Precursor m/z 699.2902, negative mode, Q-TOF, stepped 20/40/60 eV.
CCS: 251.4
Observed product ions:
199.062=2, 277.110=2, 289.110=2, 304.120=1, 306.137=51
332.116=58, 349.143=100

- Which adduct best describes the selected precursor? [2M-H]-
- Empirical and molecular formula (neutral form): C18H18N6O2
- SMILES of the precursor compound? Cc1nc(-c2cccc(NC(=O)c3ccc(CNC(N)=O)cc3)c2)n[nH]1
